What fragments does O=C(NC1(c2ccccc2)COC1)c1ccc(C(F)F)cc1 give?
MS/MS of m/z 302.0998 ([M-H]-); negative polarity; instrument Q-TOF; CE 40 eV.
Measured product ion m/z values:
mass/charge;Abundance (%)
127.036;100
169.047;68
107.030;62
149.040;17
121.046;14
217.053;6
87.024;5
101.039;4
237.060;3
252.084;2
CCS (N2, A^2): 182.4
